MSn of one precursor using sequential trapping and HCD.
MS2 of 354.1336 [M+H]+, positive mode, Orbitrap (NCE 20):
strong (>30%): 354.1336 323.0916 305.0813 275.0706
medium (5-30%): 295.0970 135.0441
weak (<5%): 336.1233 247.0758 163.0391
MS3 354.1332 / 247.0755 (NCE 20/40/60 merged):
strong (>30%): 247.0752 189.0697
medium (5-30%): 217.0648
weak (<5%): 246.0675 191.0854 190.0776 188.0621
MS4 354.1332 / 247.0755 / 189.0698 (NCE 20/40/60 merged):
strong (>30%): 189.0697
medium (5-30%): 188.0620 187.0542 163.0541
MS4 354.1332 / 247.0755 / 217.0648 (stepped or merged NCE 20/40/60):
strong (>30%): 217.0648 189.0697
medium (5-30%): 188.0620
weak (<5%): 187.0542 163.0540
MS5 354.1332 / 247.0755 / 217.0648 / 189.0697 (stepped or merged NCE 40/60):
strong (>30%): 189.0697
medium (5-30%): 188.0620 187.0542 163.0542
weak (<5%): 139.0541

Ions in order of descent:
C20H20NO5+, minus C3H9NO3 gives C17H11O2+, minus C2H2O2 gives C15H9+
C20H20NO5+, minus C3H9NO3 gives C17H11O2+, minus CH2O gives C16H9O+, minus CO gives C15H9+
State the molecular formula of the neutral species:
C20H19NO5
Chemical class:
Alkaloids and derivatives > Benzophenanthridine alkaloids > Hexahydrobenzophenanthridine alkaloids
Biosynthesis-based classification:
Alkaloids / Tyrosine alkaloids
Annotated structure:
c12cc3c(cc1C1C(c4ccc5c(c4CN1C)OCO5)C(O)C2)OCO3
Compound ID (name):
Chelidonine
Family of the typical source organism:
Papaveraceae
